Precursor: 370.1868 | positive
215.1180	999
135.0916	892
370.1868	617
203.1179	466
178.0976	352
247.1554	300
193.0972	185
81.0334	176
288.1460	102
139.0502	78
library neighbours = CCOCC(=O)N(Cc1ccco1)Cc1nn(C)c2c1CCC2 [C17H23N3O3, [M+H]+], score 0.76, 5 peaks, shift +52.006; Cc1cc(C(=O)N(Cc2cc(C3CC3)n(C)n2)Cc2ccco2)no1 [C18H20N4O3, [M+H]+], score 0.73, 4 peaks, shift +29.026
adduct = [M+H]+
candidate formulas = C19H23N5O3 (-1.5 ppm), C14H26F3N5OS (-4.0 ppm), C13H28ClN5O5 (+4.4 ppm); 27 CHNOPSFCl formulas within 5 ppm
formula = C19H23N5O3
fragments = 288.1460 C14H18N5O2+, 215.1180 C13H15N2O+, 178.0976 C9H12N3O+, 139.0502 C6H7N2O2+, 135.0916 C8H11N2+, 81.0334 C5H5O+
smiles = COc1nn(C)cc1C(=O)N(Cc1ccco1)Cc1nn(C)c2c1CCC2
instrument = Orbitrap ID-X
collision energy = NCE 15
